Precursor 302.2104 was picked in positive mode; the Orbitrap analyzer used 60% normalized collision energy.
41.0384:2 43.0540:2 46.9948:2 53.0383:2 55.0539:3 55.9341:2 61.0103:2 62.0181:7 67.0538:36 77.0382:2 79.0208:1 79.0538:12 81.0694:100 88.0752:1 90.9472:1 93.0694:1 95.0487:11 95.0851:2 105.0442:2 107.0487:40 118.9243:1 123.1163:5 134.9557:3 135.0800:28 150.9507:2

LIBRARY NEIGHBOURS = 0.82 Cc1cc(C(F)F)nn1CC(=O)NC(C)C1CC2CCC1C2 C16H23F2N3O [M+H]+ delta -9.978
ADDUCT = [M+H]+
FORMULA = C19H27NO2
FRAGMENTS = 135.0800 C9H11O+; 123.1163 C9H15+; 107.0487 C7H7O+; 95.0487 C6H7O+; 81.0694 C6H9+; 79.0538 C6H7+; 67.0538 C5H7+
SMILES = CCC(Oc1ccccc1)C(=O)NC(C)C1CC2CCC1C2
